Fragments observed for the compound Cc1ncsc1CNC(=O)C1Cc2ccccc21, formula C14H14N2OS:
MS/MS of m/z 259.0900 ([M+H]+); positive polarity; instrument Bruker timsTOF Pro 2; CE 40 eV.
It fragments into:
30-100%: 130.0657 [C9H8N+]	113.0297 [C5H7NS+]	112.0219 [C5H6NS+]. 5-30%: 147.0684 [C9H9NO+]	146.0604 [C9H8NO+]	119.0734 [C8H9N+]	118.0655 [C8H8N+]	103.0548 [C8H7+]	100.0219 [C4H6NS+]	92.0627 [C7H8+]. 0-5%: 128.0500 [C9H6N+]	91.0550 [C7H7+]	86.0188	85.0111	80.0502	72.0037	70.9955.
